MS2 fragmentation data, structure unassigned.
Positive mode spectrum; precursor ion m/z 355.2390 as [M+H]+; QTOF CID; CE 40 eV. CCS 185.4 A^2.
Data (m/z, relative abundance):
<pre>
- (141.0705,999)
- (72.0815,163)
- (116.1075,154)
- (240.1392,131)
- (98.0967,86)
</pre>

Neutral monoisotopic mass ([M+H]+): 355.2390 - 1.0073 = 354.2317 Da
Of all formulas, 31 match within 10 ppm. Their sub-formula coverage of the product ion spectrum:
C22H30N2O2 +2.8 ppm, 100%
C12H28F2N8O2 +3.9 ppm, 35%
C14H34N4O4S +4.6 ppm, 35%
C17H31ClN6 +5.2 ppm, 35%
C27H30 -8.5 ppm, 65%
Evidence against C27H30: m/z 72.0815 is matched only by C4H10N+ from C22H30N2O2.
The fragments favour C22H30N2O2 (+2.8 ppm; RDBE 9).
Taking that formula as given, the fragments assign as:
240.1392 C16H18NO+, loss of C6H13NO
141.0705 C11H9+, loss of C11H22N2O2
116.1075 C6H14NO+, loss of C16H17NO
98.0967 C6H12N+, loss of C16H19NO2
72.0815 C4H10N+, loss of C18H21NO2
Explained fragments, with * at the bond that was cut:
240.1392 *C(C)(C)CNC(=O)Cc1cccc2ccccc12
141.0705 *Cc1cccc2ccccc12
116.1075 *N1CC(C)OC(C)C1
72.0815 *NCC(*)(C)C
Annotation: CC1CN(C(C)(C)CNC(=O)Cc2cccc3ccccc23)CC(C)O1, C22H30N2O2
